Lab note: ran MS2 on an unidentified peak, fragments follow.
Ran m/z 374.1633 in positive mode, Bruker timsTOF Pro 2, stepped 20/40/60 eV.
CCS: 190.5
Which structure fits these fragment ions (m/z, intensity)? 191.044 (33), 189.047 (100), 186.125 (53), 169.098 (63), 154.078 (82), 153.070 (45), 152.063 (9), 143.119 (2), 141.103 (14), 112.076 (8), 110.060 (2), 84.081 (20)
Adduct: [M+H]+
Neutral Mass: 373.1557
Precursor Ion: C20H25ClN3O2+
Fragments: 189.047 C12H10Cl+, 169.098 C8H13N2O2+, 154.078 C12H10+
Diagnostic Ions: 84.081 = tetrahydropyridinium (piperidine type)
Formula: C20H24ClN3O2
Smiles: N(C(=O)N1CCCC(C(=O)NC)C1)C(C)c1ccc(Cl)c2ccccc12
